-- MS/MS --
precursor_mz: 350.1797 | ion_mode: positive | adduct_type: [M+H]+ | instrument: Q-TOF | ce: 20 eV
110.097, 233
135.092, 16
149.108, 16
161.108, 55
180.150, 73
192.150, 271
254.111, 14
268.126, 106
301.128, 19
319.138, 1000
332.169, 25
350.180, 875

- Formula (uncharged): C17H21F2N5O
- Structure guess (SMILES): c1nc(C(=O)NCC2CCCN(C)C2c2ccnn2C)c(F)cc1F
